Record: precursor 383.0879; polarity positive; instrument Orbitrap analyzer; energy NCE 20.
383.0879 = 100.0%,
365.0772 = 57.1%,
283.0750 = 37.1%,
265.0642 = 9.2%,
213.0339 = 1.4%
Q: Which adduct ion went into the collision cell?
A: [M+H]+
Q: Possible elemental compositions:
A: C14H17F3N2O5S (-1.1 ppm), C11H18N4O9S (+3.1 ppm), C14H20ClF5O2S (+3.5 ppm); 93 CHNOPSFCl formulas within 5 ppm
Q: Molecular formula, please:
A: C14H17F3N2O5S
Q: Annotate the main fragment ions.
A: 365.0772 C14H16F3N2O4S+; 283.0750 C12H15N2O4S+; 265.0642 C12H13N2O3S+
Q: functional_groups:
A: carboxylic acid, aniline nitrogen, sulfonamide, benzene ring, piperidine, trifluoromethyl
Q: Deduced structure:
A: NS(=O)(=O)c1ccc(N2CCCC(OCC(F)(F)F)C2)c(C(=O)O)c1
